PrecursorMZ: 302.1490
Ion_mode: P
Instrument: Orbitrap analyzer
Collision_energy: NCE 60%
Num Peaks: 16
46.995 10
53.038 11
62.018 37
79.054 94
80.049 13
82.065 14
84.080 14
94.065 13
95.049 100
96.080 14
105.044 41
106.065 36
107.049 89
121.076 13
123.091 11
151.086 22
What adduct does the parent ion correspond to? [M+H]+
From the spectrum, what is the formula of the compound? C16H19N3O3
Resolved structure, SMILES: C1CC(c2cc(N)on2)CCN1C(=O)COc1ccccc1
Compound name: 1-[4-(5-AMINO-1,2-OXAZOL-3-YL)PIPERIDIN-1-YL]-2-PHENOXYETHAN-1-ONE
